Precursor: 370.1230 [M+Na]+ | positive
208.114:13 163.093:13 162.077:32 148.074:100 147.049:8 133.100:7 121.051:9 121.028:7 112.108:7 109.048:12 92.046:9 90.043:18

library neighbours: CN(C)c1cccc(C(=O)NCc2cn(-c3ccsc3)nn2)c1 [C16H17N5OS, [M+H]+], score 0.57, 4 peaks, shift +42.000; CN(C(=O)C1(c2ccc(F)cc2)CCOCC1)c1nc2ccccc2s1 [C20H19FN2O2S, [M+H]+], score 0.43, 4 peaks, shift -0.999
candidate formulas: C14H25N3O3S2 (+0.1 ppm), C11H21ClF3N5O2 (+0.6 ppm), C13H21N3O8 (+2.6 ppm), C16H23F2NO3S (-8.3 ppm); 66 CHNOPSFCl formulas within 10 ppm
formula: C14H25N3O3S2
precursor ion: C14H25N3NaO3S2+
fragments: 162.077 C7H11N2NaO+, 148.074 C7H11NNaO+, 147.049 C6H11O2S+, 121.051 C5H8NNaO+, 92.046 C4H7NNa+
smiles: CC1CCCCN1S(=O)(=O)N1CSCC1C(=O)N1CCCC1
instrument: Bruker timsTOF Pro 2
collision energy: 60 eV
ccs: 184.2
